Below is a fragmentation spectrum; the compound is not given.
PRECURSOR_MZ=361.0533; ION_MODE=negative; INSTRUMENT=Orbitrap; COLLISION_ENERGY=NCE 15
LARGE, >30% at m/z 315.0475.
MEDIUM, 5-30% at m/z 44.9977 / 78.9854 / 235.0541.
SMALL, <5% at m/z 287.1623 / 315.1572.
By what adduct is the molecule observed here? [M+HCOO]-. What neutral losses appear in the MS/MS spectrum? CH2O2 (formic acid from the adduct) to 315.0475. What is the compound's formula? C12H16N2O4S2. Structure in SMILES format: O=S(C)(=O)c1cc(C(=O)NCC(=O)N2CCCC2)cs1.
